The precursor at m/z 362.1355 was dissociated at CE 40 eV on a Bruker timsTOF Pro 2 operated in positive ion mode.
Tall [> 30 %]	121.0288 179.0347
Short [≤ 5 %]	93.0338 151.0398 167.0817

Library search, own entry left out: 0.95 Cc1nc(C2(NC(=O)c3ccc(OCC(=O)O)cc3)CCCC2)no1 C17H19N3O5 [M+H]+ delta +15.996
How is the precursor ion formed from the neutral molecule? [M+H]+
Formula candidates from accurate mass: C12H22F3N3O4S (-0.2 ppm), C17H19N3O6 (+2.3 ppm), C16H24ClNO6 (-2.7 ppm), C12H20ClN7O4 (+4.7 ppm); 84 CHNOPSFCl formulas within 10 ppm
Top-ranked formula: C17H19N3O6
What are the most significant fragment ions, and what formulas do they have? 179.0347 C9H7O4+, 121.0288 C7H5O2+
Detected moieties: carboxylic acid, amide, imide, urea, benzene ring, piperazine
Chemical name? 2-(4-{2-ethyl-1,3-dioxo-octahydroimidazo[1,5-a]pyrazine-7-carbonyl}phenoxy)acetic acid
Q: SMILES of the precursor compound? CCN1C(=O)C2CN(C(=O)c3ccc(OCC(=O)O)cc3)CCN2C1=O
